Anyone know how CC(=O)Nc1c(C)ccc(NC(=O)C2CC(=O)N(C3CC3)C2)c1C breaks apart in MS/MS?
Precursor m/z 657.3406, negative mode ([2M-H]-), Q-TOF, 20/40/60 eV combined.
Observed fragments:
abundant (above 30% of base peak): [328.166 [C18H22N3O3-]]
less abundant (5-30%): [177.103 [C10H13N2O-]	138.057 [C7H8NO2-]	259.110 [C14H15N2O3-]]
Ion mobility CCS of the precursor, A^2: 255.8
